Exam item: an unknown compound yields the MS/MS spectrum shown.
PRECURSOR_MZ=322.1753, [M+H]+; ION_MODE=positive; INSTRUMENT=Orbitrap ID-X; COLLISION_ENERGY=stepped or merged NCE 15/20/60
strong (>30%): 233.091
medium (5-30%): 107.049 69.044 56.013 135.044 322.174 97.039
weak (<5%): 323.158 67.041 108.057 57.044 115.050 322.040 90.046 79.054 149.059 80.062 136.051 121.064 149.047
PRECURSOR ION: C16H24N3O4+
FRAGMENTS: 233.091 C12H13N2O3+; 107.049 C7H7O+; 69.044 C3H5N2+
DIAGNOSTIC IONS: 107.049 = hydroxybenzyl
FORMULA: C16H23N3O4
SMILES: COc1cc(CNC(C)(C)CO)ccc1OCc1nc(C)no1
